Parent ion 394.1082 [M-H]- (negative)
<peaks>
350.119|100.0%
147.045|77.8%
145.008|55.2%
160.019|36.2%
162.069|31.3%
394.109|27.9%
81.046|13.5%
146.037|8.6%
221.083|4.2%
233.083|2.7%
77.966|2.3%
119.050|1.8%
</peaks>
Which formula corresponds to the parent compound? C17H21N3O6S
Assign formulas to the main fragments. 350.119 C16H20N3O4S-, 147.045 C9H7O2-, 145.008 C4H5N2O2S-
What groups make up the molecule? carboxylic acid; methoxy; sulfonamide; benzene ring; pyrazole
Any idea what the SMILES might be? c1(OC)cc2c(cc1OC)C(CC(=O)O)N(S(=O)(=O)c1ccnn1C)CC2
MS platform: Bruker timsTOF Pro 2
Which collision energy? 20/40/60 eV combined
CCS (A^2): 191.9
